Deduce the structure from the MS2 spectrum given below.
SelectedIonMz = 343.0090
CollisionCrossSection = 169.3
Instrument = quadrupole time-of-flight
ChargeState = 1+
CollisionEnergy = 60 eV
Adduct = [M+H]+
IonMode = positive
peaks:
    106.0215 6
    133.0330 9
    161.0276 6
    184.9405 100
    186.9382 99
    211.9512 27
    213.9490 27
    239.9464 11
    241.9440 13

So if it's [M+H]+, the molecule itself is 343.0090 - 1.0073 = 342.0017 Da.
The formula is C13H12BrFN2O3 (+0.6 ppm, RDBE 8).
Fragments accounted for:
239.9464 C9H4BrFNO+, loss of C4H9NO2
211.9512 C8H4BrFN+, loss of C5H9NO3
161.0276 C9H4FNO+, loss of C4H9BrNO2
133.0330 C8H4FN+, loss of C5H9BrNO3
Give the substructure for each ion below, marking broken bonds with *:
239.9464 *C(=O)c1cc2c(F)c(Br)ccc2[nH]1
211.9512 *c1cc2c(F)c(Br)ccc2[nH]1
161.0276 *C(=O)c1cc2c(F)c(*)ccc2[nH]1
133.0330 *c1cc2c(F)c(*)ccc2[nH]1
Spectrum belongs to (2S)-2-[(5-bromo-4-fluoro-1H-indol-2-yl)formamido]butanoic acid (C13H12BrFN2O3); structure given as CCC(NC(=O)c1cc2c(F)c(Br)ccc2[nH]1)C(=O)O.
